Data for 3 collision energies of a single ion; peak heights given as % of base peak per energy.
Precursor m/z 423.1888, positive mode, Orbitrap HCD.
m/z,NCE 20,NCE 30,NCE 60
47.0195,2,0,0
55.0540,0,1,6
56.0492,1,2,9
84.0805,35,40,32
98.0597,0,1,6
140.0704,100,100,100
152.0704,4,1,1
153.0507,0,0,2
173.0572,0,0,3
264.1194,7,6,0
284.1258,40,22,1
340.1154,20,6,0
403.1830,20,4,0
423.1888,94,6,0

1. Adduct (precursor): [M+H]+
2. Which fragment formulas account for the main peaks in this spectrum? 403.1830 C22H25F2N2O3+; 284.1258 C15H17F3NO+; 140.0704 C7H10NO2+; 84.0805 C5H10N+
3. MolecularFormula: C22H25F3N2O3
4. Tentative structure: c1(=O)cc(OC2CCN(C(=O)CCc3ccc(C(F)(F)F)cc3)CC2)cc(C)n1C
